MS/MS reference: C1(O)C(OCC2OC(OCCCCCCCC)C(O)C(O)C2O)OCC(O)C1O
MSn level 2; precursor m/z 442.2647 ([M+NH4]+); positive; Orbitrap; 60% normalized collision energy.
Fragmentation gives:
45.0334:21[C2H5O+] 55.0177:14[C3H3O+] 57.0333:29[C3H5O+] 61.0282:25[C2H5O2+] 69.0332:45[C4H5O+] 73.0281:97[C3H5O2+] 85.0281:100[C4H5O2+] 97.0282:45[C5H5O2+]
